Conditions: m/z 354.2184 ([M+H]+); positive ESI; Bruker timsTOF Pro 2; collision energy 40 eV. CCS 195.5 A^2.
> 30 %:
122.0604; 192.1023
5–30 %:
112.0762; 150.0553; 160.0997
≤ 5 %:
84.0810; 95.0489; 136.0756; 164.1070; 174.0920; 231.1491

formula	C21H27N3O2
smiles	COc1ccc(NC(=O)CCCN2CCN(c3ccccc3)CC2)cc1
